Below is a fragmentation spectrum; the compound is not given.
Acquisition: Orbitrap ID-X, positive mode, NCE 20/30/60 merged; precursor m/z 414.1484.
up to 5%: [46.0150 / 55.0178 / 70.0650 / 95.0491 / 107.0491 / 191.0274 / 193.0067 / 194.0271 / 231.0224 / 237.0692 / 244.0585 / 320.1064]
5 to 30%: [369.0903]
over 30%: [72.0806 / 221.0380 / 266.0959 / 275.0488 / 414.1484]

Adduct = [M+H]+
Formula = C21H23N3O4S
Smiles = CN(C)CCN(C(=O)CCOc1ccccc1)c1nc2cc3c(cc2s1)OCO3
